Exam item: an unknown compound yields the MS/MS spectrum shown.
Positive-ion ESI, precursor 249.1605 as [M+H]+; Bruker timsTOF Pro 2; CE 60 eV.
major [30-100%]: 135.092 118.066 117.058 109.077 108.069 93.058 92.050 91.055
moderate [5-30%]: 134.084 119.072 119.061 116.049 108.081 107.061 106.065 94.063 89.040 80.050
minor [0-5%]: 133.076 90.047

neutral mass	248.1525
precursor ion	C14H21N2O2+
formula	C14H20N2O2
groups	amide, alcohol, aniline nitrogen, benzene ring
smiles	CC(O)C(=O)Nc1cccc(NC2CCCC2)c1
